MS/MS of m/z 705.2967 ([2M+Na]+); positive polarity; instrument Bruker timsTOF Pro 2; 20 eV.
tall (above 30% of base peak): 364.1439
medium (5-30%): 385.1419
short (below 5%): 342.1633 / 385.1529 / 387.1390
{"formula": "C19H20FN3O2"}
